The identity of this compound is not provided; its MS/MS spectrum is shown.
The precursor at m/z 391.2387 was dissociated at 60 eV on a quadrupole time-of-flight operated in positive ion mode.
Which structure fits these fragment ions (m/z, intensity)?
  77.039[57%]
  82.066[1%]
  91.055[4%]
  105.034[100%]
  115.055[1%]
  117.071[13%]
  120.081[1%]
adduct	[M+H]+
precursor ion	C25H31N2O2+
fragments	117.071 C9H9+; 105.034 C7H5O+; 77.039 C6H5+
diagnostic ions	105.034 = benzoyl; 91.055 = benzyl/tropylium; 77.039 = phenyl
formula	C25H30N2O2
groups	amide; benzene ring; piperidine; pyrrolidine
smiles	CC1(C)CC(c2ccccc2)CN1C(=O)C1CCN(C(=O)c2ccccc2)CC1
name	1-benzoyl-4-(2,2-dimethyl-4-phenylpyrrolidine-1-carbonyl)piperidine
